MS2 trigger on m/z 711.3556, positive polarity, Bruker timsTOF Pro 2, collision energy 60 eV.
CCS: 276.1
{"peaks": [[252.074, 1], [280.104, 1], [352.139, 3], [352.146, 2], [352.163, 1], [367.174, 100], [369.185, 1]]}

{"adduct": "[2M+Na]+", "formula": "C18H24N4O3", "precursor_ion": "C36H48N8NaO6+", "smiles": "COc1ccc(C)cc1-n1ccc(C(=O)NCCN2CCOCC2)n1", "name": "1-(2-methoxy-5-methylphenyl)-N-[2-(morpholin-4-yl)ethyl]-1H-pyrazole-3-carboxamide"}
